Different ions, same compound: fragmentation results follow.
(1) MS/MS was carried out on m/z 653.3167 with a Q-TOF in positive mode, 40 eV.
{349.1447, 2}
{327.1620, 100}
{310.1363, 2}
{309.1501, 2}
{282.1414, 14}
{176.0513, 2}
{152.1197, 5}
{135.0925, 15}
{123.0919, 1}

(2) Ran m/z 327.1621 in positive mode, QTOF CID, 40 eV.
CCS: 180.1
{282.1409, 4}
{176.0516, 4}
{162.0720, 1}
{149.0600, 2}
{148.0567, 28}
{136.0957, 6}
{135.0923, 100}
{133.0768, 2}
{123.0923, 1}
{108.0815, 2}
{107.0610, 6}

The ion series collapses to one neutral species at 326.1547 from 653.3167 as [2M+H]+, 326.1548 from 327.1621 as [M+H]+.
1. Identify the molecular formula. C18H19FN4O
2. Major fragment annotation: from the [2M+H]+ precursor, 327.1620 C18H20FN4O+
3. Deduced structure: Fc1ccc2c(CC(=O)NCc3[nH]nc4c3CCCC4)c[nH]c2c1
4. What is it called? 2-(6-fluoro-1H-indol-3-yl)-N-[(4,5,6,7-tetrahydro-2H-indazol-3-yl)methyl]acetamide
